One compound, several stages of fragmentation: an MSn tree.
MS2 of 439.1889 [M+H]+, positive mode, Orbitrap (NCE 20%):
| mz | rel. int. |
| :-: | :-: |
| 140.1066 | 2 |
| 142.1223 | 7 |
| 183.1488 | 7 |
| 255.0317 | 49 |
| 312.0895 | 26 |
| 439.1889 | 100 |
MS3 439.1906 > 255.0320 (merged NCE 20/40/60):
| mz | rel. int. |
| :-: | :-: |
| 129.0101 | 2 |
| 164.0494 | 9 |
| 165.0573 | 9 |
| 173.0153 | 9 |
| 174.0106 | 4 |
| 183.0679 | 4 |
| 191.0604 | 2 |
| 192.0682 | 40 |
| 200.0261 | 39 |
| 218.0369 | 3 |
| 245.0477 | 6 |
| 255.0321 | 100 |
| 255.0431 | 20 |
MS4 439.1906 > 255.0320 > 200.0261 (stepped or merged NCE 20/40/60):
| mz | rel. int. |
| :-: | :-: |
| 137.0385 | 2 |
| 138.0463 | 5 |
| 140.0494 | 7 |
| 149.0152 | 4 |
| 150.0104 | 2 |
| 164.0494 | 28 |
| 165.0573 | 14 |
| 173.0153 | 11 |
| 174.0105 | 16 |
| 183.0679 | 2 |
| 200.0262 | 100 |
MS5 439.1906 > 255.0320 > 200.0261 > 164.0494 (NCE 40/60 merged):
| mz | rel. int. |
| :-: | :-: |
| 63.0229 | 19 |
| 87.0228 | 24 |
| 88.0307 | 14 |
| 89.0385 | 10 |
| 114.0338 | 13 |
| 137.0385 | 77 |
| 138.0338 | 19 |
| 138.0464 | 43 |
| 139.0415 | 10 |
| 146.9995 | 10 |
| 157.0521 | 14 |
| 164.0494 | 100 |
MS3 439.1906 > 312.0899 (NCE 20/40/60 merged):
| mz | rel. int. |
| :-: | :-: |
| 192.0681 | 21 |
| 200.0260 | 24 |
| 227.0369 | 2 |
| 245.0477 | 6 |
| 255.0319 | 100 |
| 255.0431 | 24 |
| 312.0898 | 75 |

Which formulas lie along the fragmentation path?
C24H28ClN4O2+ -(C10H20N2O)-> C14H8ClN2O+ -(C2HNO)-> C12H7ClN+ -(ClH)-> C12H6N+
C24H28ClN4O2+ -(C7H13NO)-> C17H15ClN3O+
Formula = C24H27ClN4O2
Smiles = O=C(c1ccc2ncn(-c3ccc(Cl)cc3)c2c1)N1CCCN(CC2CCCO2)CC1
